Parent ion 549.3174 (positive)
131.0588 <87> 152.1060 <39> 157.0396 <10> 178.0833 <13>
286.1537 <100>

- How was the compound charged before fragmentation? [2M+Na]+
- Which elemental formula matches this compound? C14H21N3O2
- Fragment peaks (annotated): 286.1537 C14H21N3NaO2+, 178.0833 C8H13NNaO2+, 157.0396 C9H5N2O+, 131.0588 C6H8N2Na+
- Groups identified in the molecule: methoxy; urea; pyridine
- Compound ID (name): 3-[(1S,2S)-2-methoxycyclohexyl]-1-[(pyridin-2-yl)methyl]urea
- Structure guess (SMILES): n1ccccc1CNC(=O)NC1CCCCC1OC
- Instrument: Bruker timsTOF Pro 2
- Which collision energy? 60 eV
- Collision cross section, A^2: 235.5
